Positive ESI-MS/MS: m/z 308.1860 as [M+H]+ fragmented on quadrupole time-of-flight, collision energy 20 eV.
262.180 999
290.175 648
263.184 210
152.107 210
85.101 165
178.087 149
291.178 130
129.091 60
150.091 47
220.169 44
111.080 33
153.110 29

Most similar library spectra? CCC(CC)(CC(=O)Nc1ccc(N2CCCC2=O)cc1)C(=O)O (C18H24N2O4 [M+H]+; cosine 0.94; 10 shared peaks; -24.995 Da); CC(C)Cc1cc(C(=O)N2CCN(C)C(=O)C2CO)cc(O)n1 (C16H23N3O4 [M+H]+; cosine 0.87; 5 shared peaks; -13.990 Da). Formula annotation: C17H25NO4. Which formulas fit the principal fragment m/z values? 290.175 C17H24NO3+; 262.180 C16H24NO2+; 152.107 C9H14NO+. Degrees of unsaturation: 6. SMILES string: CCOc1cc(NC(=O)CC(CC)(CC)C(=O)O)ccc1C. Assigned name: 3-[(3-ethoxy-4-methylphenyl)carbamoyl]-2,2-diethylpropanoic acid.
